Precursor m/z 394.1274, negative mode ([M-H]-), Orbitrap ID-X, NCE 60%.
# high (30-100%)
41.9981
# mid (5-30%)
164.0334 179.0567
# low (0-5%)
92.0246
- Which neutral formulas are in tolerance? C20H20F3NO4 (+0.6 ppm), C26H21NOS (+0.7 ppm), C18H17N7O4 (+1.2 ppm), C17H27ClFNO4S (+3.4 ppm); 65 CHNOPSFCl formulas within 5 ppm
- Write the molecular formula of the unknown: C18H17N7O4
- Major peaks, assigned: 179.0567 C7H7N4O2-; 41.9981 CNO-
- Do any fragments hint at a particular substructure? 41.9981 = cyanate
- Please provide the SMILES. Cn1ccnc1C1(CNC(=O)c2ccc(-n3cc[nH]c3=O)cc2)NC(=O)NC1=O
